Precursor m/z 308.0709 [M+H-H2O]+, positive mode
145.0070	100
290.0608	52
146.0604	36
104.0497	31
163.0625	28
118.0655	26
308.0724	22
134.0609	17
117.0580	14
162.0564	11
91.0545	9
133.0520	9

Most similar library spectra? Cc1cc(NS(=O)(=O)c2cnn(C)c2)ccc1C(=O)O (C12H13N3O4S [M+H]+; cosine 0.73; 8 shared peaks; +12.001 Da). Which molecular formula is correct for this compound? C13H15N3O5S. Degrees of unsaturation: 8. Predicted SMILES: Cc1[nH]ncc1S(=O)(=O)N(CCO)c1ccccc1C(=O)O. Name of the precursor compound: 2-[N-(2-hydroxyethyl)-5-methyl-1H-pyrazole-4-sulfonamido]benzoic acid. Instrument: Bruker timsTOF Pro 2. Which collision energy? stepped 20/40/60 eV. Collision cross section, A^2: 163.4.
